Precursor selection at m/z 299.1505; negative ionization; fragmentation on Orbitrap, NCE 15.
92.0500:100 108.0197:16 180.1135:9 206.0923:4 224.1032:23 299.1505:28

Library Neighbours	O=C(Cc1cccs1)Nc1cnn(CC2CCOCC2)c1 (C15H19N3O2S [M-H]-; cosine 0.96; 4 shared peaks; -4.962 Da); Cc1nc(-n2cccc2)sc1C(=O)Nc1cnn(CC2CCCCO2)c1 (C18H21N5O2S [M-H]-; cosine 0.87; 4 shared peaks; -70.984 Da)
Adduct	[M-H]-
Formula	C16H20N4O2
Groups	urea; benzene ring; pyrazole
Smiles	O=C(Nc1ccccc1)Nc1cnn(CC2CCOCC2)c1
